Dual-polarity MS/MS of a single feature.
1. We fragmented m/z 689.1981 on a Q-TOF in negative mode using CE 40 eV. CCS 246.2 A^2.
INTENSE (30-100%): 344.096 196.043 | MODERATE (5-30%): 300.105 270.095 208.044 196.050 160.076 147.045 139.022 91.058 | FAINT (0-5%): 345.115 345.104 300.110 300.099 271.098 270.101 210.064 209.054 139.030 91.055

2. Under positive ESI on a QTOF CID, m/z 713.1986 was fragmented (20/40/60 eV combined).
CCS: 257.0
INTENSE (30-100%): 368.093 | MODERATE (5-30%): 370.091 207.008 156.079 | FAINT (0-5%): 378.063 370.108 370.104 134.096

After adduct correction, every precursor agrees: 345.1027 from 689.1981 as [2M-H]-; 345.1047 from 713.1986 as [2M+Na]+.
FORMULA	C18H19NO4S
FRAGMENTS	from the [2M+Na]+ precursor, 368.093 C18H19NNaO4S+; 156.079 C9H11NNa+
SMILES	CN(C(=O)c1cc2c(s1)CCOC2)C(Cc1ccccc1)C(=O)O
NAME	2-(N-methyl-1-{4H,6H,7H-thieno[3,2-c]pyran-2-yl}formamido)-3-phenylpropanoic acid
